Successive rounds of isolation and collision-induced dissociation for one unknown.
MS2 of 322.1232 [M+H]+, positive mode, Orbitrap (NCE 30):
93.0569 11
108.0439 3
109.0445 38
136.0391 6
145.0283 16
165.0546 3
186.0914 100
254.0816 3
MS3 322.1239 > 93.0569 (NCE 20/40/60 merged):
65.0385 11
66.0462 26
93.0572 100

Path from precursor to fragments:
C20H17FNO2+ -(C14H10FO2)-> C6H7N+
Formula: C20H16FNO2
Name: 2-(3-fluorophenyl)-N-(2-phenoxyphenyl)acetamide
Smiles: c1cccc(Oc2ccccc2NC(=O)Cc2cccc(F)c2)c1
